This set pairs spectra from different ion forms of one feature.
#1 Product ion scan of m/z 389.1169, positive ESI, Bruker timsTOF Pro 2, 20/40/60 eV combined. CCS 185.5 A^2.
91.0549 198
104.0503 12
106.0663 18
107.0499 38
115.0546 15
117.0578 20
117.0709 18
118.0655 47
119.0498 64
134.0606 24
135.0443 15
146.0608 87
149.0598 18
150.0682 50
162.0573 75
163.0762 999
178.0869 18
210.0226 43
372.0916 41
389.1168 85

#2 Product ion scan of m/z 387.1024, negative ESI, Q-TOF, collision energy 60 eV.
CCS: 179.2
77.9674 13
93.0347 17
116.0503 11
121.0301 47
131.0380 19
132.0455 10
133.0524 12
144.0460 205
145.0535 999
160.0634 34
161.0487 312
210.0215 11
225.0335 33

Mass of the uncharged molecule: 388.1096 from 389.1169 as [M+H]+; 388.1097 from 387.1024 as [M-H]-.
FORMULA	C19H20N2O5S
FRAGMENTS	from the [M+H]+ precursor, 163.0762 C10H11O2+, 150.0682 C9H10O2+, 146.0608 C9H8NO+, 119.0498 C8H7O+, 91.0549 C7H7+
SMILES	O=C1CCc2cc(S(=O)(=O)NCCc3ccc4c(c3)OCCO4)ccc2N1
